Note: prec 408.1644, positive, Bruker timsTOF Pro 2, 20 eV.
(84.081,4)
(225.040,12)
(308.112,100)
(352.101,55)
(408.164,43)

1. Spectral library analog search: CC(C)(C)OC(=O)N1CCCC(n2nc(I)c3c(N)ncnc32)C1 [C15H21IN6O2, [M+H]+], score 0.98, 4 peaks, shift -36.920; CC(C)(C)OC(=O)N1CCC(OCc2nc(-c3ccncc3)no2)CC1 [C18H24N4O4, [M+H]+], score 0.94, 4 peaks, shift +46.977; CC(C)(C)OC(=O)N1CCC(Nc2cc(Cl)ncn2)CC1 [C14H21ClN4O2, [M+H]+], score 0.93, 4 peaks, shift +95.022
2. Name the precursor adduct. [M+Na]+
3. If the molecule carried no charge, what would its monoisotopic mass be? 385.1750
4. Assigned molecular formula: C19H23N5O4
5. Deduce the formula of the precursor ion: C19H23N5NaO4+
6. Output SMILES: N(C(=O)OC(C)(C)C)C1(c2noc(-c3cccc4[nH]c(=O)[nH]c34)n2)CCCC1
